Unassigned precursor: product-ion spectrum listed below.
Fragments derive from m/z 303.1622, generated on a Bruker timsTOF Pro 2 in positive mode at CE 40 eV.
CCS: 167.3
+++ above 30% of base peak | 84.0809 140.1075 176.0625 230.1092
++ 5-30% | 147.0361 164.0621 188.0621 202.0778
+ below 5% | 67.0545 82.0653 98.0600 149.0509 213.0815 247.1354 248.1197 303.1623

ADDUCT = [M+H]+
NEUTRAL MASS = 302.1543
PRECURSOR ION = C16H20FN4O+
FRAGMENTS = 230.1092 C13H13FN3+, 140.1075 C8H14NO+, 84.0809 C5H10N+
DIAGNOSTIC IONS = 84.0809 = tetrahydropyridinium (piperidine type)
FORMULA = C16H19FN4O
RDBE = 9
GROUPS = amide; aniline nitrogen; benzene ring; piperidine; pyrimidine; aryl fluoride
SMILES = CCC(=O)NC1CCCN(c2ncnc3ccc(F)cc23)C1
